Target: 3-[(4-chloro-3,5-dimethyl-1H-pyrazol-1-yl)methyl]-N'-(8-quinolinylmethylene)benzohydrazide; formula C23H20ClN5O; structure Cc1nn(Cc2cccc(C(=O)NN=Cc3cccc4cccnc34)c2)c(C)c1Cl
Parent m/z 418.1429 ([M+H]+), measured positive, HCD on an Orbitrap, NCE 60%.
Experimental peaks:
89.0386:14(C7H5+) 115.0543:7 129.0573:19(C9H7N+) 134.0601:7(C8H8NO+) 142.0652:100 143.0372:7(C6H8ClN2+) 143.0730:19 154.0652:6 155.0604:48(C10H7N2+) 157.0762:11(C10H9N2+) 160.0758:79 178.0421:5 183.0920:17(C12H11N2+) 184.0997:16(C12H12N2+) 217.0886:7 219.0687:29(C12H12ClN2+) 242.0844:7 243.0920:12 247.0633:23(C13H12ClN2O+) 265.0739:6
